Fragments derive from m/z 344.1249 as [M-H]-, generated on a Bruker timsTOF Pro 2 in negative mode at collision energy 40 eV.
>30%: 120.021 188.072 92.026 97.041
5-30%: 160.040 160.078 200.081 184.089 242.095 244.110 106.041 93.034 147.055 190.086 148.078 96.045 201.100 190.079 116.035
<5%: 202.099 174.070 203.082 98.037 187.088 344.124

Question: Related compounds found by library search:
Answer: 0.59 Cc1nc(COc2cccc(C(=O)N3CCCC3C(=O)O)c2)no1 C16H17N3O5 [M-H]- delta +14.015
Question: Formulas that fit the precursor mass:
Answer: C17H19N3O5 (-0.9 ppm), C11H24ClN3O7 (+5.5 ppm), C9H19F3N7O2P (+9.2 ppm), C12H25ClFN3O3S (+9.4 ppm); 65 CHNOPSFCl formulas within 10 ppm
Question: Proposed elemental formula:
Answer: C17H19N3O5
Question: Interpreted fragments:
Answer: 188.072 C11H10NO2-; 160.040 C9H6NO2-; 97.041 C4H5N2O-
Question: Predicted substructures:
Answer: carboxylic acid, amide, benzene ring, pyrrolidine
Question: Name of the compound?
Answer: 1-{4-[(5-ethyl-1,2,4-oxadiazol-3-yl)methoxy]benzoyl}pyrrolidine-2-carboxylic acid
Question: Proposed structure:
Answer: CCc1nc(COc2ccc(C(=O)N3CCCC3C(=O)O)cc2)no1
